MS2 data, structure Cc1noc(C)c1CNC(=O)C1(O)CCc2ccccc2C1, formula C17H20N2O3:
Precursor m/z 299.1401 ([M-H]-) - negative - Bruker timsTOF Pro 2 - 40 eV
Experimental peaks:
96.0462 8 C5H6NO-
123.0551 3 C6H7N2O-
143.0494 7 C10H7O-
145.0670 13 C10H9O-
170.0618 66 C11H8NO-
172.0769 100 C11H10NO-
